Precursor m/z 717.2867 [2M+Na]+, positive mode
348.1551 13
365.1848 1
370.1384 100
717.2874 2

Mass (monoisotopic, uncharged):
347.1481
Formula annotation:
C17H21N3O5
In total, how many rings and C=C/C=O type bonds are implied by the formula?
9
Instrument:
Bruker timsTOF Pro 2
Energy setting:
20 eV
Collision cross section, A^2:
244.4
